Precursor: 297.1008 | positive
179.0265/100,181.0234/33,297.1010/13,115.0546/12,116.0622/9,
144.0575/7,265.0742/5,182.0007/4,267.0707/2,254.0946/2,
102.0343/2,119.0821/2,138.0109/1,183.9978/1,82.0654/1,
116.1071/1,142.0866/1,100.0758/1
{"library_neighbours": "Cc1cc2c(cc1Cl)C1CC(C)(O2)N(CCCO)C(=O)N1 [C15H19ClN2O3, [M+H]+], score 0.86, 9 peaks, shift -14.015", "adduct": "[M+H]+", "neutral_mass": "296.0928", "formula": "C14H17ClN2O3", "fragments": "265.0742 C13H14ClN2O2+, 182.0007 C8H5ClNO2+, 179.0265 C10H8ClO+, 116.0622 C9H8+, 115.0546 C9H7+", "neutral_losses": "CH4O (methanol) to 265.0742", "groups": "methoxy; urea; benzene ring; aryl chloride", "smiles": "C1C2NC(=O)N(CCOC)C1(C)Oc1c(Cl)cccc12", "instrument": "Bruker timsTOF Pro 2", "collision_energy": "stepped 20/40/60 eV", "ccs": "161.3"}
